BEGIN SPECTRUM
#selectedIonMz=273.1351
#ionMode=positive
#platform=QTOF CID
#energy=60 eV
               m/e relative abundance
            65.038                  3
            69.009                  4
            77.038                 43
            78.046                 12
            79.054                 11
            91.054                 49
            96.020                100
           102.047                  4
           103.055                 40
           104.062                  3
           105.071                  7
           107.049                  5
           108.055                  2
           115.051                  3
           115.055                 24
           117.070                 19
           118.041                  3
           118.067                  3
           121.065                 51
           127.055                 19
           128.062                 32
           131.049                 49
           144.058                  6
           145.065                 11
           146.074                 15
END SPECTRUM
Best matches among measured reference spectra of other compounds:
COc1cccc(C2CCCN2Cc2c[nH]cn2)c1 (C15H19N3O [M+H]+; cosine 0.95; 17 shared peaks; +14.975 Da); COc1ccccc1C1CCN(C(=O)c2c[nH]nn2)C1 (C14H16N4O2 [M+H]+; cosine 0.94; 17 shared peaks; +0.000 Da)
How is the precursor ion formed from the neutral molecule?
[M+H]+
Possible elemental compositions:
C14H16N4O2 (+1.8 ppm), C13H20O6 (+6.7 ppm), C7H21FN6S2 (+9.2 ppm); 20 CHNOPSFCl formulas within 10 ppm
MolecularFormula:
C14H16N4O2
Label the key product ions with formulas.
131.049 C9H7O+; 128.062 C10H8+; 121.065 C8H9O+; 115.055 C9H7+; 103.055 C8H7+; 96.020 C3H2N3O+; 91.054 C7H7+; 77.038 C6H5+
Diagnostic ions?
91.054 = benzyl/tropylium; 77.038 = phenyl
Predicted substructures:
amide; methoxy; benzene ring; pyrrolidine
Annotation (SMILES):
COc1ccc(C2CCN(C(=O)c3cn[nH]n3)C2)cc1
